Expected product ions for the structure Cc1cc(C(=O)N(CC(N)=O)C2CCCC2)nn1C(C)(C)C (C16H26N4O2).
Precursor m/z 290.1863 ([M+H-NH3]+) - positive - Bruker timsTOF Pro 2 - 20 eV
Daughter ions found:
206.130:100 <C11H16N3O+>; 290.187:56 <C16H24N3O2+>; 165.103:35 <C9H13N2O+>; 109.041:20 <C5H5N2O+>; 138.067:12; 262.192:9 <C15H24N3O+>; 234.124:4 <C12H16N3O2+>; 166.062:4 <C7H8N3O2+>; 222.125:3 <C11H16N3O2+>; 194.130:2 <C10H16N3O+>; 98.097:2 <C6H12N+>
CCS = 168.8
